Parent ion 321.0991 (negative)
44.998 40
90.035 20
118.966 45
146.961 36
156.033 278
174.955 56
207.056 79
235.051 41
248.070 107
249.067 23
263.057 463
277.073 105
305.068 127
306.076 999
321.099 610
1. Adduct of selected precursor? [M-H]-
2. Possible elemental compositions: C17H14N4O3 (-0.7 ppm), C10H19F4N2O3P (-1.8 ppm), C12H23ClN4S2 (+3.4 ppm); 33 CHNOPSFCl formulas within 5 ppm
3. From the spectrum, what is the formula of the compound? C17H14N4O3
4. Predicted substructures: methoxy; benzene ring; pyrimidine
5. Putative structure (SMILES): COc1cc(OC)cc(-c2nc3c4ccccc4[nH]c(=O)n3n2)c1
6. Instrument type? Orbitrap ID-X, MSn scans merged into one pseudo-MS2
7. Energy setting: NCE 20/40/45/60 merged
